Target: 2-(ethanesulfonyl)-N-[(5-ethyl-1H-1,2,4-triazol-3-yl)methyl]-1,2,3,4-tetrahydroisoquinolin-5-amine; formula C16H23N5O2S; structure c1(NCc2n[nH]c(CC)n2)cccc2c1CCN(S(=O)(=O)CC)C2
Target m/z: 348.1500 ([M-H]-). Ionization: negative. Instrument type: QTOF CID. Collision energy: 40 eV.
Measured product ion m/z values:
#|mass|INTENSITY|assignment
1|63.9634|217|O2S-
2|79.9818|175|H2NO2S-
3|93.0019|999|C2H5O2S-
4|108.0135|636|C2H6NO2S-
5|109.0649|27|
6|145.0764|58|C9H9N2-
7|239.0859|345|C11H15N2O2S-
8|239.1310|55|C14H15N4-
9|254.1411|90|C14H16N5-
10|256.1555|37|C14H18N5-
Collision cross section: 183.9
